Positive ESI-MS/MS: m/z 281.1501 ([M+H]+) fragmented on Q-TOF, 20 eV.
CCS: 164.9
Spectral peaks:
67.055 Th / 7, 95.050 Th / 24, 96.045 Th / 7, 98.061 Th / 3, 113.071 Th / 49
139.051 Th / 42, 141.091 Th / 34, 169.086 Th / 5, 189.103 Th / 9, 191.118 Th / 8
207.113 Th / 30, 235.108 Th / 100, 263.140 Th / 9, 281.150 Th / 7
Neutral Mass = 280.1423
Precursor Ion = C14H21N2O4+
Formula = C14H20N2O4
Rdbe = 6
Smiles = CCOC(=O)C1(C(=O)NCc2cc(C)on2)CCCC1
